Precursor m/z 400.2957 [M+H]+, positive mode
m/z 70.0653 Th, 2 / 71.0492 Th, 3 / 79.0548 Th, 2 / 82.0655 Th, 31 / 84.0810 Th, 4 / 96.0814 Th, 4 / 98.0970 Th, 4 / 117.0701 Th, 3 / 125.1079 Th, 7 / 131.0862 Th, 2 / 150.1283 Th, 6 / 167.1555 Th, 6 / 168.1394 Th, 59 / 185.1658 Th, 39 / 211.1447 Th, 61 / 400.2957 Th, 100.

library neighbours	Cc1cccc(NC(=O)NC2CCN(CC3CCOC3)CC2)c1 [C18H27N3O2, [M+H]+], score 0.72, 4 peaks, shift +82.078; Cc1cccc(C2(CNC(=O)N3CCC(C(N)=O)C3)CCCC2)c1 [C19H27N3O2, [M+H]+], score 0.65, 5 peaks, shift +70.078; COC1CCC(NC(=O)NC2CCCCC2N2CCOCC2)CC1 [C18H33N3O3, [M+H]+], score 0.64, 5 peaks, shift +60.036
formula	C24H37N3O2
fragments	211.1447 C11H19N2O2+, 185.1658 C10H21N2O+, 168.1394 C10H18NO+, 125.1079 C7H13N2+, 82.0655 C5H8N+
diagnostic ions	84.0810 = tetrahydropyridinium (piperidine type)
groups	primary amine, urea, benzene ring, piperidine
smiles	CC1(C)CCC(CNC(=O)N2CCC(C3OCCCC3N)CC2)c2ccccc21
instrument	Bruker timsTOF Pro 2
collision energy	20/40/60 eV combined
ccs	192.3
